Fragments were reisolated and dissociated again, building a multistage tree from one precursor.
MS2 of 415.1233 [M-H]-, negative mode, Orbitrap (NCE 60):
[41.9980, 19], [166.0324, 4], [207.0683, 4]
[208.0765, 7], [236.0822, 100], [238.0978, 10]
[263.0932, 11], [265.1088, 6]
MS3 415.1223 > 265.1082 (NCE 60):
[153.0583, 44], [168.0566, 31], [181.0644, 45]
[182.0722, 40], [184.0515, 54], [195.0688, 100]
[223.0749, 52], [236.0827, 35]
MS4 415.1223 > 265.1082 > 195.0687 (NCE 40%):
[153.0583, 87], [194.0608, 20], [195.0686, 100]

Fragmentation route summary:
C23H19N4O2S- -(C8H6OS)-> C15H13N4O- -(C4H6O)-> C11H7N4-
Which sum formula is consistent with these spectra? C23H20N4O2S
SMILES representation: c1cccc(-c2cc3nc4c(c(=O)n3[nH]2)CN(C(=O)CSc2ccccc2)CC4)c1
